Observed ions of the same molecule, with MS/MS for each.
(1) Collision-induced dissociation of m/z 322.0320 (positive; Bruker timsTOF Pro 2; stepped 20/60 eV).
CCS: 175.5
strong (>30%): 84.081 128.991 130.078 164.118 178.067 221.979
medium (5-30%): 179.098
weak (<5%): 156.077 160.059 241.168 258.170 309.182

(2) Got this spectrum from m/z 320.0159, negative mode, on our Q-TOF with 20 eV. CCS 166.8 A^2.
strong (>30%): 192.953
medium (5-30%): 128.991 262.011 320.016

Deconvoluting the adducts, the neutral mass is 321.0247 from 322.0320 as [M+H]+; 321.0232 from 320.0159 as [M-H]-.
1. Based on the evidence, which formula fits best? C12H13ClFNO4S
2. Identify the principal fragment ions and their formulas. from the [M+H]+ precursor, 221.979 C7H6ClFNO2S+, 128.991 C6H3ClF+, 84.081 C5H10N+
3. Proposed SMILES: O=C(O)CN(CC1CC1)S(=O)(=O)c1ccc(F)c(Cl)c1
4. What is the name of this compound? 2-[N-(cyclopropylmethyl)-3-chloro-4-fluorobenzenesulfonamido]acetic acid
